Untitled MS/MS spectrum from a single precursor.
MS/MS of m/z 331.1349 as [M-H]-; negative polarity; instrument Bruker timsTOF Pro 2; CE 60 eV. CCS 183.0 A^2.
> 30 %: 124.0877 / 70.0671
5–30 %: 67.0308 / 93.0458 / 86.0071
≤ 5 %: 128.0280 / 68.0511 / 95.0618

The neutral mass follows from [M-H]- as 331.1349 + 1.0073 = 332.1422 Da.
Taking C15H20N6OS from the 53 candidates at 10 ppm (+0.7 ppm error, RDBE 9).
Top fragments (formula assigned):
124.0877 C6H10N3-, loss of C9H9N3OS
93.0458 C5H5N2-, loss of C10H14N4OS
70.0671 C4H8N-, loss of C11H11N5OS
67.0308 C3H3N2-, loss of C12H16N4OS
Each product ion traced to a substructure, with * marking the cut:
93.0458 *Nc1cccnc1
Output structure CCc1nsc(N2CCCN(C(=O)Nc3cccnc3)CC2)n1, formula C15H20N6OS.
